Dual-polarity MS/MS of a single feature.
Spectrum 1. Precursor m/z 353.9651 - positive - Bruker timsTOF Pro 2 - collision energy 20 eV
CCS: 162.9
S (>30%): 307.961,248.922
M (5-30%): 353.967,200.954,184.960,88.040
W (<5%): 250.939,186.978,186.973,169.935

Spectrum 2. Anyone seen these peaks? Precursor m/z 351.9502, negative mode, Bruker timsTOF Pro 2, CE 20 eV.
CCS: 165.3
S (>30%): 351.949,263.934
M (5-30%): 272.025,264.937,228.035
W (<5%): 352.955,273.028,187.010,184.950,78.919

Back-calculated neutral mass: 352.9578 from 353.9651 as [M+H]+, 352.9575 from 351.9502 as [M-H]-.
Formula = C10H12BrNO6S
Fragments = from the [M-H]- precursor, 272.025 C10H10NO6S-; 263.934 C7H7BrNO3S-; 228.035 C9H10NO4S-
Smiles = COc1ccc(S(=O)(=O)NCC(O)C(=O)O)c(Br)c1
Name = (2S)-3-(2-bromo-4-methoxybenzenesulfonamido)-2-hydroxypropanoic acid
